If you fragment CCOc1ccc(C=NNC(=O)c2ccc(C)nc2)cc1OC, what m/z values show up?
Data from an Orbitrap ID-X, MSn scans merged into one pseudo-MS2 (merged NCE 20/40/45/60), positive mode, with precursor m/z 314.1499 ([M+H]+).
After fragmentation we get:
314.1499/100(C17H20N3O3+) 94.0650/77(C6H8N+) 137.0708/51(C7H9N2O+) 135.0551/37(C7H7N2O+) 119.0602/22(C7H7N2+) 93.0571/17(C6H7N+) 92.0494/9(C6H6N+) 53.0385/9 110.0598/8 51.0229/7 162.0660/7(C8H8N3O+) 78.0337/6(C5H4N+)
